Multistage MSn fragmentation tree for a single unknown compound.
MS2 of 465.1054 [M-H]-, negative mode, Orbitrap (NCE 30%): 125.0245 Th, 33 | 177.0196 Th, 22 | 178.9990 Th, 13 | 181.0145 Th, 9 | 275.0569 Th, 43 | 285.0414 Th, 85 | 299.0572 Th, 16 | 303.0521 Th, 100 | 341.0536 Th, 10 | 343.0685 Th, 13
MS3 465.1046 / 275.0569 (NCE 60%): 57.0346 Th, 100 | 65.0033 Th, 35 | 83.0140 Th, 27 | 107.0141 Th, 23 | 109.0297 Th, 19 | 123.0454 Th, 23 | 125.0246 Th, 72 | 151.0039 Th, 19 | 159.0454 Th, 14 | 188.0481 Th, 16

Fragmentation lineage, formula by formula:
C21H21O12-, minus C7H10O6 gives C14H11O6-
Q: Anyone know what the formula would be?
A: C21H22O12
Q: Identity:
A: Taxifolin 7-glucoside
Q: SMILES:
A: O=C1c2c(O)cc(OC3OC(CO)C(O)C(O)C3O)cc2OC(c2ccc(O)c(O)c2)C1O
Q: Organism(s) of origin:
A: Rhododendron prunifolium, Rhododendron bakeri
